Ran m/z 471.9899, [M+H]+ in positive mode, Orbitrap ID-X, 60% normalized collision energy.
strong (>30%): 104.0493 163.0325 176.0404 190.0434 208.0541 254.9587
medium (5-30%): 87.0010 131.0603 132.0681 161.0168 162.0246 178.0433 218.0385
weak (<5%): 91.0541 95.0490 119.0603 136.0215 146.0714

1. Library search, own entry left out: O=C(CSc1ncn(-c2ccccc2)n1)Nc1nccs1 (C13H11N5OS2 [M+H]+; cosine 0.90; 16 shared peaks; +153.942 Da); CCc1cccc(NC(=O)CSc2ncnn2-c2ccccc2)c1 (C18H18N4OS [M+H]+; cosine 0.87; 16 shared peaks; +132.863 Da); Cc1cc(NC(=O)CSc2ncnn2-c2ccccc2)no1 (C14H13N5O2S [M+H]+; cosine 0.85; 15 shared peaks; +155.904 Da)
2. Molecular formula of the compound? C19H14BrN5OS2
3. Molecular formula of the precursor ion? C19H15BrN5OS2+
4. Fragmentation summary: 254.9587 C9H8BrN2S+, 190.0434 C9H8N3S+, 178.0433 C8H8N3S+, 176.0404 C9H8N2S+, 161.0168 C8H5N2S+
5. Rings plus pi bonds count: 15
6. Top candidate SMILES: c1nc(SCC(=O)Nc2nc(-c3ccc(Br)cc3)cs2)nn1-c1ccccc1
7. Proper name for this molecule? N-[4-(4-bromophenyl)-1,3-thiazol-2-yl]-2-[(1-phenyl-1H-1,2,4-triazol-3-yl)sulfanyl]acetamide
